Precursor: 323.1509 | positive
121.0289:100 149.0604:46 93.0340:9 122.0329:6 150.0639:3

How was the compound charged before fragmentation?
[M+H]+
Which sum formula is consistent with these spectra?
C18H18N4O2
Major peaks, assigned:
149.0604 C9H9O2+, 121.0289 C7H5O2+, 93.0340 C6H5O+
Elucidated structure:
CCOc1ccc(C(=O)Nc2ccccc2-c2nncn2C)cc1
Instrument:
Bruker timsTOF Pro 2
Which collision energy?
40 eV
CCS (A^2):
179.8
